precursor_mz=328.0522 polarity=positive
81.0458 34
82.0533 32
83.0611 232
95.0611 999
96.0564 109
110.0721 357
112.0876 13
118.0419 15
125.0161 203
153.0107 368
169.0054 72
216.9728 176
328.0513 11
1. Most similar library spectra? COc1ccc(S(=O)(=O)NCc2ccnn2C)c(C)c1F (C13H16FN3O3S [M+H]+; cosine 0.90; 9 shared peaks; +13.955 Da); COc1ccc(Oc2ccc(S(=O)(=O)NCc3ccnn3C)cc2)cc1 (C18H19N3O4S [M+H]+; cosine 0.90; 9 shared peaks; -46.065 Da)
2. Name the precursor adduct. [M+H]+
3. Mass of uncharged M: 327.0444
4. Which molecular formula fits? C13H14ClN3O3S
5. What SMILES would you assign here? c1(S(=O)(=O)NCc2ccnn2C)cc(Cl)cc2c1OCC2
6. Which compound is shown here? 5-chloro-N-[(1-methyl-1H-pyrazol-5-yl)methyl]-2,3-dihydro-1-benzofuran-7-sulfonamide
7. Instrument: Bruker timsTOF Pro 2
8. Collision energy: 40 eV
9. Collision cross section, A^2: 175.1
